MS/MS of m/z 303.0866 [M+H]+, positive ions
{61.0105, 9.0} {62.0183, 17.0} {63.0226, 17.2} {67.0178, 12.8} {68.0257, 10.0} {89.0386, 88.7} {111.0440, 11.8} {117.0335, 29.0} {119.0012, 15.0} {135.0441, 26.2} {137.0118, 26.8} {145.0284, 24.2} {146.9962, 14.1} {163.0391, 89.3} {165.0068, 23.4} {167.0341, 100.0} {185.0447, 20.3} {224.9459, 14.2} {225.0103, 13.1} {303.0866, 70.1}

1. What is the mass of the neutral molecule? 302.0790
2. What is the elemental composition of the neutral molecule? C16H14O6
3. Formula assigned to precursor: C16H15O6+
4. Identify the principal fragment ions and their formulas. 167.0341 C8H7O4+; 163.0391 C9H7O3+; 89.0386 C7H5+
5. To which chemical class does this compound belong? Phenylpropanoids and polyketides > Flavonoids > O-methylated flavonoids
6. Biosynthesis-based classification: Shikimates and Phenylpropanoids / Flavonoids
7. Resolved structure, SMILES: COc1cc(O)c2c(c1)OC(c1cc(O)cc(O)c1)CC2=O
8. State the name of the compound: Blumeatin
9. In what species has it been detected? Vitex agnus-castus, Dodonaea viscosa
10. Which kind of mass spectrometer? Orbitrap ID-X, MSn scans merged into one pseudo-MS2
11. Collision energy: NCE 20/30/40/60 merged
